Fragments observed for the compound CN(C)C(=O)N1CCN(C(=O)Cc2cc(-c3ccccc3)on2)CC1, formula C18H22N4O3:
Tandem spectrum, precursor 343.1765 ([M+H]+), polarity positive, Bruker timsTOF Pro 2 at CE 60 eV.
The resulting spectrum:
72.045: 89
77.039: 65
91.055: 29
103.055: 52
105.034: 100
113.072: 25
115.055: 24
127.055: 14
128.062: 11
129.070: 12
130.066: 30
